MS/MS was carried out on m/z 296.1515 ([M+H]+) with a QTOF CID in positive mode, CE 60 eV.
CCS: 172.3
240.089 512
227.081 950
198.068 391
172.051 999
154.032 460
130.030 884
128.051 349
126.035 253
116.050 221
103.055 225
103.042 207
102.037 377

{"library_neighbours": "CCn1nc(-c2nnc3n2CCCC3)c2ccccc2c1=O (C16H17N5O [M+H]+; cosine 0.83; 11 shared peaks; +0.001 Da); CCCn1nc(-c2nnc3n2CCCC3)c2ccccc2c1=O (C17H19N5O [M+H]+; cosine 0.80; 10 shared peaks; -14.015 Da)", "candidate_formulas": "C8H19ClFN9 (+2.1 ppm), C16H17N5O (+3.1 ppm), C16H25NS2 (+4.7 ppm); 20 CHNOPSFCl formulas within 10 ppm", "formula": "C16H17N5O", "fragments": "240.089 C12H10N5O+; 227.081 C11H9N5O+; 130.030 C8H4NO+", "smiles": "CC1(C)CCc2nnc(-c3n[nH]c(=O)c4ccccc34)n2C1"}
